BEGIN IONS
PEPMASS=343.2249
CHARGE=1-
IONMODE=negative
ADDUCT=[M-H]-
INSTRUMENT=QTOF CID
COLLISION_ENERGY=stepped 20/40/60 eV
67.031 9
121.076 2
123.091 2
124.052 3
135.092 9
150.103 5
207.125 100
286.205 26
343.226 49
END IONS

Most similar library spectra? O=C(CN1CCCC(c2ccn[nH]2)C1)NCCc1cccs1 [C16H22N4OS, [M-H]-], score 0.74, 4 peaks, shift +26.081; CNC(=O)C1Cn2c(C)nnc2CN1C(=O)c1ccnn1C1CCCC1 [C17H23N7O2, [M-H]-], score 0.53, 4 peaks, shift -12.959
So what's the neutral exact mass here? 344.2325
Give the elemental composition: C18H28N6O
Give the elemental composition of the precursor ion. C18H27N6O-
Tentative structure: CNC(=O)c1ccn(C2CCCN(Cc3c[nH]nc3C(C)(C)C)C2)n1
